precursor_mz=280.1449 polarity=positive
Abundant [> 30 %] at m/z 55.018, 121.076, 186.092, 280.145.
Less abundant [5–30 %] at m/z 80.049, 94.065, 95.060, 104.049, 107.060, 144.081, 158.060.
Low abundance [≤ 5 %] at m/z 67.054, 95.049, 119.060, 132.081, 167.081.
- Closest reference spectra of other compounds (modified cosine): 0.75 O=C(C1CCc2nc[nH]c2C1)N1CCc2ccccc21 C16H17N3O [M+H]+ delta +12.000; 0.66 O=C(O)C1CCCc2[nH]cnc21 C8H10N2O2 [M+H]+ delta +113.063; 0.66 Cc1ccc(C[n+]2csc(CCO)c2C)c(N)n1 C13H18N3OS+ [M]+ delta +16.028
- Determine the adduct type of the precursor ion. [M+H]+
- Exact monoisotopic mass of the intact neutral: 279.1372
- Which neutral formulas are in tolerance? C17H17N3O (+1.7 ppm), C14H18FN3O2 (-2.4 ppm), C7H18FN9S (-4.9 ppm), C16H22ClNO (-4.9 ppm); 9 CHNOPSFCl formulas within 5 ppm
- Molecular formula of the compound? C17H17N3O
- Compound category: N-alkylindoles
- SMILES: Cn1cc(C(=O)C2CCc3nc[nH]c3C2)c2ccccc21
- Name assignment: Ramosetron
- Instrument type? Orbitrap ID-X
- CE: merged NCE 20/45/60
